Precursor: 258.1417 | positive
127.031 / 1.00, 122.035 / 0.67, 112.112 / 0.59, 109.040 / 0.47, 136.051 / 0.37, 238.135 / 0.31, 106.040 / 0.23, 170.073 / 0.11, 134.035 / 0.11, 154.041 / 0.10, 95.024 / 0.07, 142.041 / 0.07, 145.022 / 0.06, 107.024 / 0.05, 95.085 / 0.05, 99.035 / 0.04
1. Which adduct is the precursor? [M+H]+
2. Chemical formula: C12H17F2N3O
3. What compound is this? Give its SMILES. O=C(c1c[nH]nc1C(F)F)N1CCCCCCC1
4. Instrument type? Bruker timsTOF Pro 2
5. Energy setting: 40 eV
6. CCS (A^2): 151.8
